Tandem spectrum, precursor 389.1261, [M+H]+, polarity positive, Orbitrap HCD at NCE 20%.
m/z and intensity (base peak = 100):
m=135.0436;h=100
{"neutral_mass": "388.1190", "formula": "C20H21ClN2O4", "rdbe": "11", "class": "Organoheterocyclic compounds > Benzodioxoles", "groups": "amide; tertiary amine; benzene ring; piperazine; aryl chloride", "smiles": "c1cc(Cl)ccc1OCC(=O)N1CCN(Cc2ccc3c(c2)OCO3)CC1", "name": "fipexide"}
